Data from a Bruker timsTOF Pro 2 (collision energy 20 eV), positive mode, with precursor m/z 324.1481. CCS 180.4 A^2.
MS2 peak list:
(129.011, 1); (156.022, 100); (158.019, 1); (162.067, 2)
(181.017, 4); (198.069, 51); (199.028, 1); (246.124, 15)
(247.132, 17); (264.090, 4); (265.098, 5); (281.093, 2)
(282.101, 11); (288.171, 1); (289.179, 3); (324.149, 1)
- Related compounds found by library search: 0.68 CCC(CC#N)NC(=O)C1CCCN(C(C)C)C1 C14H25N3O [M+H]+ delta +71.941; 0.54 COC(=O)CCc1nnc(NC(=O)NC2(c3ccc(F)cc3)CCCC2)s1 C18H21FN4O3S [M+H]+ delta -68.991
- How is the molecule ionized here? [M+H]+
- Molecular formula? C16H22ClN3O2
- Which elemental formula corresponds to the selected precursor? C16H23ClN3O2+
- Assign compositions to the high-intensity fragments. 247.132 C13H17N3O2+, 198.069 C10H13ClNO+, 156.022 C7H7ClNO+
- What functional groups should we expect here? aniline nitrogen; benzene ring; aryl chloride
- Canonical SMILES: CC(C)Oc1c(Cl)cccc1NCc1noc(C(C)(C)C)n1
